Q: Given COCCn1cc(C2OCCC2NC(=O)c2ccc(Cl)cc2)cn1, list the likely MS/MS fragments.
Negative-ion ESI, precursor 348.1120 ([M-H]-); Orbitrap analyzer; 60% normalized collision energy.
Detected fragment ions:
<mz>41.998 111.000 93.045 154.006</mz>
<intensity>100 17 15 7</intensity>
